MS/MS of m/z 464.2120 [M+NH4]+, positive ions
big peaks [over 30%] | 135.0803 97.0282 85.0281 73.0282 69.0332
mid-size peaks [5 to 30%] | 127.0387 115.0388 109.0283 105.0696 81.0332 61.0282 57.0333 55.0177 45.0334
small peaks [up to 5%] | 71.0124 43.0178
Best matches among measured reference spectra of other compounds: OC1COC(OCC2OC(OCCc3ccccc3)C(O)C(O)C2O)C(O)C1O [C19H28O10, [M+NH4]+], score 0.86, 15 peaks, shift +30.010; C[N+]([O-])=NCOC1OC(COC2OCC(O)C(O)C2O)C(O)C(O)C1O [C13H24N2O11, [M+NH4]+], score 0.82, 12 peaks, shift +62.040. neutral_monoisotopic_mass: 446.1788. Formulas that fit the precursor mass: C20H30O11 (-1.4 ppm), C12H28ClF5N8S (+3.5 ppm), C20H34Cl2F2O4 (-4.6 ppm); 103 CHNOPSFCl formulas within 5 ppm. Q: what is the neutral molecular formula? C20H30O11. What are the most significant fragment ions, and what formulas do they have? 135.0803 C9H11O+; 97.0282 C5H5O2+; 85.0281 C4H5O2+; 73.0282 C3H5O2+; 69.0332 C4H5O+. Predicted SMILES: COc1ccc(CCOC2OC(COC3OCC(O)C(O)C3O)C(O)C(O)C2O)cc1. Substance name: 2-(4-methoxyphenyl)ethyl 6-O-a-L-arabinopyranosyl-b-D-glucopyranoside. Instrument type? Orbitrap ID-X. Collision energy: 60% (normalized).
